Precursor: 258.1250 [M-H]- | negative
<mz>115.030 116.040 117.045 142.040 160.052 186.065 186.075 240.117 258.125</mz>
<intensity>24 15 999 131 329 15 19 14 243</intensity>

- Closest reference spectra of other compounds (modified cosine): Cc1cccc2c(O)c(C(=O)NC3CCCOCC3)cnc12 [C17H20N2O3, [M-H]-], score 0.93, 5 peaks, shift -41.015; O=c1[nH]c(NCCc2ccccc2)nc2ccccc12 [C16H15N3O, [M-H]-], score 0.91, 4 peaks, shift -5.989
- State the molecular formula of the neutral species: C14H17N3O2
- Assign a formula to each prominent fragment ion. 160.052 C8H6N3O-, 142.040 C8H4N3-, 117.045 C7H5N2-
- What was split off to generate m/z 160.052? C6H10O
- Structure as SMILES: O=C(NC1CCCC(O)C1)c1ccc2[nH]cnc2c1
- Instrument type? Bruker timsTOF Pro 2
- CE: 40 eV
- CCS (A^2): 170.6
